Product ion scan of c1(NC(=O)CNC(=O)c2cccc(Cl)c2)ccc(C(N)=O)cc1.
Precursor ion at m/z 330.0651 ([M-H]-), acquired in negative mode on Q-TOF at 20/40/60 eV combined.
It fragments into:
(92.0512) 56;
(117.0466) 21;
(135.0569) 100;
(150.0116) 18;
(194.0014) 75;
(330.0657) 51
Collision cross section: 182.6
